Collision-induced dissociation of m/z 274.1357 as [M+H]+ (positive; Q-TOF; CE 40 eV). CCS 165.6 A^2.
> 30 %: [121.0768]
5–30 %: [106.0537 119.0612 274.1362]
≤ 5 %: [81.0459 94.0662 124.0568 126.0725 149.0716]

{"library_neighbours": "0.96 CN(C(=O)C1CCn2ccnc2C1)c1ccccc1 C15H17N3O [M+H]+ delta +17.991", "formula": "C15H16FN3O", "groups": "amide, benzene ring, imidazole, aryl fluoride", "smiles": "Cc1ccc(F)c(NC(=O)C2CCn3ccnc3C2)c1"}
